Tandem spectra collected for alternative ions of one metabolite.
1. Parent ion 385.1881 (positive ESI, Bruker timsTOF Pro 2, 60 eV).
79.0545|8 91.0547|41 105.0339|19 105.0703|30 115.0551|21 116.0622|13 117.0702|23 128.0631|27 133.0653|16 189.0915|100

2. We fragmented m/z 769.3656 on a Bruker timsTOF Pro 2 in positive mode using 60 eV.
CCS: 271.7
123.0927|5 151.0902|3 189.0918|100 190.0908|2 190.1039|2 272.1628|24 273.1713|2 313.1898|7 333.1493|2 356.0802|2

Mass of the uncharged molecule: 384.1808 from 385.1881 as [M+H]+; 384.1792 from 769.3656 as [2M+H]+.
FORMULA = C20H24N4O4
FRAGMENTS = from the [M+H]+ precursor, 189.0915 C12H13O2+, 128.0631 C10H8+, 117.0702 C9H9+, 105.0703 C8H9+, 91.0547 C7H7+
SMILES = OC(=O)c1cn(C2CCCN(C(=O)c3ccc(C4CCOCC4)cc3)C2)nn1
